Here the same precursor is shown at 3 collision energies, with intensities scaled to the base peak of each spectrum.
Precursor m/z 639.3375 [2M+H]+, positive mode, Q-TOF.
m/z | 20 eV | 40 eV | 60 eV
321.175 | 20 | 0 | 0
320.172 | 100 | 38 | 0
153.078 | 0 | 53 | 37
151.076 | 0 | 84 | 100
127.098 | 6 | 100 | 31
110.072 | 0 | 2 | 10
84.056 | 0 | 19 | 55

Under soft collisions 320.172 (C15H22N5O3+) leads; under hard collisions 151.076 (C9H11O2+) leads.
Q: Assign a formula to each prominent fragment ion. 320.172 C15H22N5O3+, 153.078 C6H9N4O+, 151.076 C9H11O2+, 127.098 C5H11N4+, 110.072 C5H8N3+, 84.056 C3H6N3+
Formula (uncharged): C15H21N5O3
Output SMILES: COc1ccc(CNC(=O)NC(C)c2nncn2C)cc1OC
